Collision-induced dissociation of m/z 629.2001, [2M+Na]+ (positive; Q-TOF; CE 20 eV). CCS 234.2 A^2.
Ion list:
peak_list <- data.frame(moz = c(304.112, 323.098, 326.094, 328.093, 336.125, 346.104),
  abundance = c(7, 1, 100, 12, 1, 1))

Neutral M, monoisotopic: 303.1041. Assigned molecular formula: C15H17N3O2S.
